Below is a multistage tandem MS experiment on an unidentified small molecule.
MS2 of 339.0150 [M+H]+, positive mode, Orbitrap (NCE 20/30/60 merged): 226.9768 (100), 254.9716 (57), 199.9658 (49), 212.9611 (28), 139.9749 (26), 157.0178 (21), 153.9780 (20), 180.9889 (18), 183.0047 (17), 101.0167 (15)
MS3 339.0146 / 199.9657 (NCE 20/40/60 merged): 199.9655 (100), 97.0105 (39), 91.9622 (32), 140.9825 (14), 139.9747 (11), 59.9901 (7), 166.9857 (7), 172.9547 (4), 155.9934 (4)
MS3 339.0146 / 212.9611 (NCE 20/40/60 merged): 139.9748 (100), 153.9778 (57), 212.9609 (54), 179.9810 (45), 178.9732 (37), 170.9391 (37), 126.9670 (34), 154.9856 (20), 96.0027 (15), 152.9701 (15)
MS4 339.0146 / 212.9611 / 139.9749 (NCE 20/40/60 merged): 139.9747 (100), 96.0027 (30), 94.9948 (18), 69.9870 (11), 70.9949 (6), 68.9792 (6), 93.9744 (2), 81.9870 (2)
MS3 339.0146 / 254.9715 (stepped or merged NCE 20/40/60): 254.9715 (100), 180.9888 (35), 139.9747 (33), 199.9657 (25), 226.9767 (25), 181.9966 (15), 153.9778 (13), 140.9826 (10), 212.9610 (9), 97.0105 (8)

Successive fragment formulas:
C11H11N6OS3+, minus C2H4N4 gives C9H7N2OS3+
Q: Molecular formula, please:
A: C11H10N6OS3
Q: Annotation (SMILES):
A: Cn1nnnc1SCC(=O)Nc1nc(-c2cccs2)cs1
